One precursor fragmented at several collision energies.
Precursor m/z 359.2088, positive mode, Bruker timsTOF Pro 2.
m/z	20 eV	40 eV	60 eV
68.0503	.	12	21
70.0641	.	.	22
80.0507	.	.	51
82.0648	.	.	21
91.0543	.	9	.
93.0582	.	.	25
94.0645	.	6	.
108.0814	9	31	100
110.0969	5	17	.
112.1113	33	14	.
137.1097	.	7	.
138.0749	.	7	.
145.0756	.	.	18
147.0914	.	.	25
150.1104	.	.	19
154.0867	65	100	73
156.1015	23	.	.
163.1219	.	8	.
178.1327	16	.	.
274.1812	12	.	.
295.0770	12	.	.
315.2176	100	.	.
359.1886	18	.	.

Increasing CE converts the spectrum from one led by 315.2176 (C18H27N4O+) to one led by 108.0814 (C7H10N+).
- which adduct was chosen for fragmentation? [M+H]+
- Which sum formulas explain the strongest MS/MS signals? 315.2176 C18H27N4O+, 178.1327 C10H16N3+, 156.1015 C8H14NO2+, 154.0867 C8H12NO2+, 147.0914 C9H11N2+, 145.0756 C9H9N2+, 112.1113 C7H14N+, 110.0969 C7H12N+
- What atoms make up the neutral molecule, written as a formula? C19H26N4O3
- Which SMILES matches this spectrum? CC(C)c1ncc2c(n1)CCN(C(=O)C1CCC(C(=O)O)N1C1CC1)C2
- Identity: 1-cyclopropyl-5-[2-(propan-2-yl)-5H,6H,7H,8H-pyrido[4,3-d]pyrimidine-6-carbonyl]pyrrolidine-2-carboxylic acid
